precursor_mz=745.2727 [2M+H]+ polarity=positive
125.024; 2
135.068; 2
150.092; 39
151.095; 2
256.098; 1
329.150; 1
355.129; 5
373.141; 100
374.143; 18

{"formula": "C19H20N2O6", "precursor_ion": "C38H41N4O12+", "smiles": "C(=O)(O)c1ccc(CNC(=O)C2CC(=O)N(c3cc(C)ccc3OC)C2)o1", "instrument": "Bruker timsTOF Pro 2", "collision_energy": "20/40/60 eV combined", "ccs": "258.4"}
